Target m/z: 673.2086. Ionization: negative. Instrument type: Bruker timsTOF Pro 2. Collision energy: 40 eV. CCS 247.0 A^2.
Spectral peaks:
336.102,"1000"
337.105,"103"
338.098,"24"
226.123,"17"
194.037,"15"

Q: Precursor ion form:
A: [2M-H]-
Q: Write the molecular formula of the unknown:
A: C17H20ClNO4
Q: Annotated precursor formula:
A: C34H39Cl2N2O8-
Q: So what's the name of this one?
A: 1-({[4-(2-chlorophenyl)oxan-4-yl]methyl}carbamoyl)cyclopropane-1-carboxylic acid
Q: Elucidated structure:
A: O=C(O)C1(C(=O)NCC2(c3ccccc3Cl)CCOCC2)CC1
